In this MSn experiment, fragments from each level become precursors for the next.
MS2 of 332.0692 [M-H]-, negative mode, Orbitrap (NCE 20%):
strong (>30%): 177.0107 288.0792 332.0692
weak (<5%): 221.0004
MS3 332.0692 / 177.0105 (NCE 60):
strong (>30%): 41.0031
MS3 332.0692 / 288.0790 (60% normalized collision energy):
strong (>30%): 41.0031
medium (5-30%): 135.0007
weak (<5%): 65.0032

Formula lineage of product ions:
C17H15ClNO4-, minus C7H9NO3 gives C10H6ClO-
C17H15ClNO4-, minus CO2 gives C16H15ClNO2-
Formula: C17H16ClNO4
Smiles: O=C(O)C1CCCN(C(=O)c2ccc(-c3ccccc3Cl)o2)C1
